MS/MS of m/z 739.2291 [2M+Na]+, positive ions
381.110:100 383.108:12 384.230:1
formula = C18H19ClN4O2
rdbe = 11
instrument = Bruker timsTOF Pro 2
collision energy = 40 eV
ccs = 275.9
